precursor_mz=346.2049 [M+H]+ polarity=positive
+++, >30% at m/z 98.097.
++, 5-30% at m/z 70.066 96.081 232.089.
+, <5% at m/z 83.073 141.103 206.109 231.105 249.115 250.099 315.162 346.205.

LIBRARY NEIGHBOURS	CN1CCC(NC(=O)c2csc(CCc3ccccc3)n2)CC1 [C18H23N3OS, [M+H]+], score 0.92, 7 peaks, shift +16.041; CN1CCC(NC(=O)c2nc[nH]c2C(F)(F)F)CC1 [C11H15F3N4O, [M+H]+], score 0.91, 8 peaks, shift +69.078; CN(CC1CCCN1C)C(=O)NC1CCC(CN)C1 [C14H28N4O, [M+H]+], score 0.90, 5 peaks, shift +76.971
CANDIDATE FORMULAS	C17H31NO4S (+0.7 ppm), C18H24FN5O (+3.3 ppm), C13H30F2N3O3P (-4.8 ppm), C21H23N5 (+6.6 ppm), C15H30F3NO2S (+7.8 ppm); 25 CHNOPSFCl formulas within 10 ppm
FORMULA	C18H24FN5O
FRAGMENTS	232.089 C12H11FN3O+, 231.105 C12H12FN4+, 98.097 C6H12N+, 96.081 C6H10N+, 70.066 C4H8N+
RDBE	9
SMILES	CCCc1nc(C(=O)NC2CCN(C)CC2)nn1-c1ccccc1F
INSTRUMENT	Bruker timsTOF Pro 2
COLLISION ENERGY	40 eV
CCS	190.9
